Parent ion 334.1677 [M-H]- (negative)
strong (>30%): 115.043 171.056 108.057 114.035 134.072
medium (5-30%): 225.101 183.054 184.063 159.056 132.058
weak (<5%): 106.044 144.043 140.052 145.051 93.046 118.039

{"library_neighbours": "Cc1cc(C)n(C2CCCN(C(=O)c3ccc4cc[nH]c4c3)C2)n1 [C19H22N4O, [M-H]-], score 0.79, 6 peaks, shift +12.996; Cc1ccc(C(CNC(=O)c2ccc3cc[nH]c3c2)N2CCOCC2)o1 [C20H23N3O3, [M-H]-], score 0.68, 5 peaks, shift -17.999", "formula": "C19H21N5O", "precursor_ion": "C19H20N5O-", "fragments": "171.056 C10H7N2O-; 159.056 C9H7N2O-; 134.072 C7H8N3-; 132.058 C7H6N3-; 115.043 C8H5N-; 114.035 C8H4N-; 108.057 C5H6N3-", "smiles": "Cc1ccc(NC2CCN(C(=O)c3ccc4cc[nH]c4c3)CC2)nn1", "instrument": "Bruker timsTOF Pro 2", "collision_energy": "60 eV", "ccs": "190.9"}
